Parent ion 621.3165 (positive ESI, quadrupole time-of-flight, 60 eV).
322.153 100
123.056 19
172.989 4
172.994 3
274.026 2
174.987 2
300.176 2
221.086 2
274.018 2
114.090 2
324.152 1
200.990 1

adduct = [2M+Na]+
formula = C17H21N3O2
fragments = 322.153 C17H21N3NaO2+, 123.056 C6H7N2O+
smiles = COc1ccc2c(c1)CCN(C(=O)c1nn(C)cc1C)CC2
